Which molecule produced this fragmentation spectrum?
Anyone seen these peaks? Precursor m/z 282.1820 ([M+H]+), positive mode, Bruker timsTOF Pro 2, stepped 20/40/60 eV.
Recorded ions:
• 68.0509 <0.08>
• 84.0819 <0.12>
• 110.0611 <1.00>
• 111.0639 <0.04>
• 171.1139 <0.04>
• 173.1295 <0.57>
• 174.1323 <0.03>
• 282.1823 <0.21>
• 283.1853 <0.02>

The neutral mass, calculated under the [M+H]+ assumption, is 282.1820 - 1.0073 = 281.1747 Da.
Note: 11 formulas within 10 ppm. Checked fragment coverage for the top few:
C11H24FN3O4 -1.3 ppm, 89%
C14H23N3O3 +2.8 ppm, 95%
C12H25F2N3S +3.6 ppm, 14%
C8H24N7O2P +6.5 ppm, 43%
C11H27N3O3S -9.2 ppm, 38%
Record: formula C14H23N3O3; mass accuracy +2.8 ppm; RDBE 5; chosen by fragment support.
Proposed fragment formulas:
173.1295 C8H17N2O2+, loss of C6H7NO
171.1139 C8H15N2O2+, loss of C6H9NO
110.0611 C6H8NO+, loss of C8H16N2O2
84.0819 C5H10N+, loss of C9H14N2O3; tetrahydropyridinium (piperidine type)
68.0509 C4H6N+, loss of C10H18N2O3
Substructures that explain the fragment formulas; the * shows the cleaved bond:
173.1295 *N1CCCC(NC(=O)OCC)C1
171.1139 *N1CCCC(NC(=O)OCC)C1
110.0611 *Cc1c(C)noc1C
84.0819 *C1CCCN(*)C1
Conclusion: ethyl N-{1-[(3,5-dimethyl-1,2-oxazol-4-yl)methyl]piperidin-3-yl}carbamate, C14H23N3O3, CCOC(=O)NC1CCCN(Cc2c(C)noc2C)C1.
